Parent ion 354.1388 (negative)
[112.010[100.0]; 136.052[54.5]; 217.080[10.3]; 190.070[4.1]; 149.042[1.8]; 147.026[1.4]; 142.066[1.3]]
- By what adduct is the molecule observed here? [M-H]-
- Formula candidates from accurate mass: C18H21N5OS (-1.7 ppm), C13H21F4N5S (+2.0 ppm), C18H18FN5O2 (+4.6 ppm), C13H18F5N5O (+8.2 ppm), C13H27FN3O3PS (-9.6 ppm); 56 CHNOPSFCl formulas within 10 ppm
- Elemental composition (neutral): C18H21N5OS
- SMILES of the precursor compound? Cc1ccc(Cc2sc(NC(=O)Nc3c(C)n[nH]c3C)nc2C)cc1
- Instrument: Bruker timsTOF Pro 2
- Which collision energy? 40 eV
- CCS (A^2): 199.5
